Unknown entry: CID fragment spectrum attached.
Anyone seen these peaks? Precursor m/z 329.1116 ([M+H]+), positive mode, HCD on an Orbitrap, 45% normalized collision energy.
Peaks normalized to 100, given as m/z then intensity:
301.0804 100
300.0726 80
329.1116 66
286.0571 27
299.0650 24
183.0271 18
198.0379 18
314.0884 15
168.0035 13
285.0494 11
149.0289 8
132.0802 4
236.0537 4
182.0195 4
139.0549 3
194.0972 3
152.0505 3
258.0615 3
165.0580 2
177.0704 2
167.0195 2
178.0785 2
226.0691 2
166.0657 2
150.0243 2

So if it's [M+H]+, the molecule itself is 329.1116 - 1.0073 = 328.1043 Da.
Elemental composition C18H17FN2OS (-0.7 ppm, RDBE 11), picked from 38 formulas within 5 ppm.
Interpretation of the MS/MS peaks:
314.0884 C17H15FN2OS+, loss of a methyl radical (CH3)
301.0804 C16H14FN2OS+, loss of ethylene (C2H4)
300.0726 C16H13FN2OS+, loss of C2H5
299.0650 C16H12FN2OS+, loss of C2H6
286.0571 C15H11FN2OS+, loss of C3H7
Parts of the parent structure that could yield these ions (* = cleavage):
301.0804 *n1c(-c2ccc(OC)c(F)c2)csc1=Nc1ccccc1
300.0726 *n1c(-c2ccc(OC)c(F)c2)csc1=Nc1ccccc1
299.0650 *n1c(-c2ccc(OC)c(F)c2)csc1=Nc1ccccc1
286.0571 *Oc1ccc(-c2csc(=Nc3ccccc3)n2*)cc1F
Match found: C18H17FN2OS / CCn1c(-c2ccc(OC)c(F)c2)csc1=Nc1ccccc1
